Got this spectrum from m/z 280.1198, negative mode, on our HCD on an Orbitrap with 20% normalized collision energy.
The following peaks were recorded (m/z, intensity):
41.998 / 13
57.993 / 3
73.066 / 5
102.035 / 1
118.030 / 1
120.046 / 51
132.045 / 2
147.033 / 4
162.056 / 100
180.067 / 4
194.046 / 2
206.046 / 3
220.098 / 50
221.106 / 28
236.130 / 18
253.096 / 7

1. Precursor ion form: [M-H]-
2. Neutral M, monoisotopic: 281.1263
3. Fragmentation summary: 236.130 C13H18NO3-; 221.106 C12H15NO3-; 220.098 C12H14NO3-; 162.056 C9H8NO2-; 120.046 C7H6NO-
4. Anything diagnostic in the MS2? 41.998 = cyanate
5. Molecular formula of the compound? C14H19NO5
6. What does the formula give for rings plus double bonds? 6
7. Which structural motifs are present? carboxylic acid; methoxy; carbamate; benzene ring
8. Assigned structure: COc1ccccc1C(NC(=O)OC(C)(C)C)C(=O)O
